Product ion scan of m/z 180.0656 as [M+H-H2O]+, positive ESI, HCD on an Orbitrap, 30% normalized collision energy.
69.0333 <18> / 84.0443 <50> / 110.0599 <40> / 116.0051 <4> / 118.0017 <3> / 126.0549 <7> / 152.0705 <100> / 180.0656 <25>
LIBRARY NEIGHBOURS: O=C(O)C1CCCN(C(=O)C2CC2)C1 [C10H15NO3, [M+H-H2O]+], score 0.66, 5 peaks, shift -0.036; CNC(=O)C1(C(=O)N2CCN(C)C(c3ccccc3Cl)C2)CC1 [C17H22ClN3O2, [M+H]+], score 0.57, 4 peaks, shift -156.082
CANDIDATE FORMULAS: C9H11NO4 (+0.4 ppm), C7H13F2NOS (+1.5 ppm)
FORMULA: C9H11NO4
PRECURSOR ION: C9H10NO3+
NEUTRAL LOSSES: CO (carbon monoxide) to 152.0705
CLASS: Carboxylic acids and derivatives
GROUPS: carboxylic acid; pyridine
SMILES: Cc1cc(O)cc(=O)n1C(C)C(=O)O
